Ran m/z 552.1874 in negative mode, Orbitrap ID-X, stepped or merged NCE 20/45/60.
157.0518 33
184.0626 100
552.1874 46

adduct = [M-H]-
formula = C26H23F4N9O
fragments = 184.0626 C9H6N5-, 157.0518 C8H5N4-
rdbe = 18
class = Pyridines and derivatives / Pyridinecarboxylic acids and derivatives
smiles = N#CCC1(n2cc(-c3ncnc4[nH]ccc34)cn2)CN(C2CCN(C(=O)c3ccnc(C(F)(F)F)c3F)CC2)C1
name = Itacitinib
